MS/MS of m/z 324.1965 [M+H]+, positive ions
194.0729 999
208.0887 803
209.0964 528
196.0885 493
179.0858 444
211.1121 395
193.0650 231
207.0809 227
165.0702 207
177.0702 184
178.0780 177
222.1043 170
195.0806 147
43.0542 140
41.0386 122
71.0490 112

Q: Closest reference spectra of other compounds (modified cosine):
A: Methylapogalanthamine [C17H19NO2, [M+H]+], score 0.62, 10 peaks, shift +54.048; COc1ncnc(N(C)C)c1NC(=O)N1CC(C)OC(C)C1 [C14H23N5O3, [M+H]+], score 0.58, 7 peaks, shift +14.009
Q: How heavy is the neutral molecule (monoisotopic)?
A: 323.1885
Q: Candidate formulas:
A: C16H28F3NS (-0.7 ppm), C15H31Cl2N3 (-0.9 ppm), C13H27ClFN5O (+1.3 ppm), C21H25NO2 (+2.1 ppm); 12 CHNOPSFCl formulas within 5 ppm
Q: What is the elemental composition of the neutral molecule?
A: C21H25NO2
Q: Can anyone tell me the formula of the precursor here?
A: C21H26NO2+
Q: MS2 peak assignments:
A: 211.1121 C15H15O+, 209.0964 C15H13O+, 208.0887 C15H12O+, 207.0809 C15H11O+, 196.0885 C14H12O+, 194.0729 C14H10O+, 193.0650 C14H9O+, 179.0858 C14H11+
Q: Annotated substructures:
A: amide; methoxy; benzene ring
Q: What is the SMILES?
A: c1cc(OC)ccc1-c1cccc2c1CCN(C(=O)CCC)C2C
Q: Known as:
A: 1-[5-(4-METHOXYPHENYL)-1-METHYL-1,2,3,4-TETRAHYDROISOQUINOLIN-2-YL]BUTAN-1-ONE
Q: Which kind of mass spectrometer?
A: Orbitrap ID-X
Q: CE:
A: NCE 60
